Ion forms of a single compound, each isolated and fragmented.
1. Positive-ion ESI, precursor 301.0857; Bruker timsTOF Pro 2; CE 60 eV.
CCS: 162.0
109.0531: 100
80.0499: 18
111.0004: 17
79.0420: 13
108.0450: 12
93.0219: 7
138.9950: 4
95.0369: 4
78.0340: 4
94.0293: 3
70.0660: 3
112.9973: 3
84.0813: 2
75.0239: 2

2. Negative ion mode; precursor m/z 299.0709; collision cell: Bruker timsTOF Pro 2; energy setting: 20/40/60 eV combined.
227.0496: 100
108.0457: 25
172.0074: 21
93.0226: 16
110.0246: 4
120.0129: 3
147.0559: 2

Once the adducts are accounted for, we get 300.0784 from 301.0857 as [M+H]+, 300.0782 from 299.0709 as [M-H]-.
Q: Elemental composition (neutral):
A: C12H16N2O5S
Q: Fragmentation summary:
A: from the [M-H]- precursor, 227.0496 C9H11N2O3S-, 172.0074 C6H6NO3S-, 108.0457 C6H6NO-, 93.0226 C5H3NO-
Q: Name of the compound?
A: 3-(N-cyclopropyl-5-methoxypyridine-3-sulfonamido)propanoic acid
Q: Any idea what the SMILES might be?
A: COc1cncc(S(=O)(=O)N(CCC(=O)O)C2CC2)c1
